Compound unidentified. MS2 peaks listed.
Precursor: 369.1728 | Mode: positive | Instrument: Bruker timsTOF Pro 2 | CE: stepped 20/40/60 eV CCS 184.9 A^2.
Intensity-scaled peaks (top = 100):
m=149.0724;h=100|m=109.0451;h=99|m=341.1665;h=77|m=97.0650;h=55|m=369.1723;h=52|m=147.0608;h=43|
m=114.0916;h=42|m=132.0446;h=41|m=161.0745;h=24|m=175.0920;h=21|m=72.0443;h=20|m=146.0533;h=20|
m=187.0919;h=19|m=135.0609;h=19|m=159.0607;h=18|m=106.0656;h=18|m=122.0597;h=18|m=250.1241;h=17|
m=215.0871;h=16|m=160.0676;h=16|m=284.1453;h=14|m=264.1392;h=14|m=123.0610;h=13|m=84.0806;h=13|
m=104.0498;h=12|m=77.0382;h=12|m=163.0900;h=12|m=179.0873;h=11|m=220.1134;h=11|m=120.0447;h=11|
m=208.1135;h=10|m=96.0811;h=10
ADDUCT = [M+H]+
NEUTRAL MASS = 368.1649
PRECURSOR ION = C20H22FN4O2+
FRAGMENTS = 175.0920 C12H12F+, 161.0745 C11H10F+, 147.0608 C10H8F+, 146.0533 C10H7F+, 114.0916 C6H12NO+, 109.0451 C7H6F+, 97.0650 C6H9O+, 72.0443 C3H6NO+
DIAGNOSTIC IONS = 109.0451 = fluorobenzyl
FORMULA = C20H21FN4O2
RDBE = 12
GROUPS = amide; benzene ring; aryl fluoride
SMILES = C(C(=O)NCC1(c2cccc(F)c2)CCOCC1)n1nnc2ccccc21
